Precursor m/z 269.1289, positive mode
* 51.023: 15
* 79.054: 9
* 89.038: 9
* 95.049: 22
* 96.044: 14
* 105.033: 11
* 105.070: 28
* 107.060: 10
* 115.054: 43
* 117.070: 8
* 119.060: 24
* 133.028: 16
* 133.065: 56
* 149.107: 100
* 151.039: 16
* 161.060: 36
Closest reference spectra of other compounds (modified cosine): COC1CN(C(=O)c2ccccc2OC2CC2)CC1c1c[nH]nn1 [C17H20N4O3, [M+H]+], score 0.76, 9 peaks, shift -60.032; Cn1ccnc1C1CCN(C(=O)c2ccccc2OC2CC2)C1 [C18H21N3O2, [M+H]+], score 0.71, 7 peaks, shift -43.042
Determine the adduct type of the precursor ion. [M+H]+
Determine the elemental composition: C16H16N2O2
Any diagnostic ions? 105.033 = benzoyl
Hydrogen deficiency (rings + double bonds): 10
Give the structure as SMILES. CN(C(=O)c1ccccc1OC1CC1)c1ccccn1
MS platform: Orbitrap ID-X, MSn scans merged into one pseudo-MS2
Collision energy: stepped or merged NCE 20/30/40/60
